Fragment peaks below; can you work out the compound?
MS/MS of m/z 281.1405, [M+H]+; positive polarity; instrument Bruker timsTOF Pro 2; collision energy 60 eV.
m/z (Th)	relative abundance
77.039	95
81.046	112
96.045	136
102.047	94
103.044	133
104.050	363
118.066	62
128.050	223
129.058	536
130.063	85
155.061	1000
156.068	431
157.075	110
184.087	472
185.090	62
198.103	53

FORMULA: C16H16N4O
SMILES: Cc1cc(CN(C)c2ccnc(-c3ccccc3)n2)no1
